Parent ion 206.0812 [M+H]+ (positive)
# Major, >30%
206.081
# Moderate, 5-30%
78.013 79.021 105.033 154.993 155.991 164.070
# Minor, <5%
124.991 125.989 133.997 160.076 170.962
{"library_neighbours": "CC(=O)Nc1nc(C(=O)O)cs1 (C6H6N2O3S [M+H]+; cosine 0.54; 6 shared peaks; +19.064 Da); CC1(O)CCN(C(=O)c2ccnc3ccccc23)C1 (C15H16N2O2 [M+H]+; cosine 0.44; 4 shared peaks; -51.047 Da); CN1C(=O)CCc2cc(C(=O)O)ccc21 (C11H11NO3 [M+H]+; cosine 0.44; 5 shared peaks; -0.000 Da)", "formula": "C11H11NO3", "groups": "carboxylic acid; lactam; benzene ring", "smiles": "CN1C(=O)CCc2ccc(C(=O)O)cc21", "instrument": "Orbitrap ID-X", "collision_energy": "20% (normalized)"}
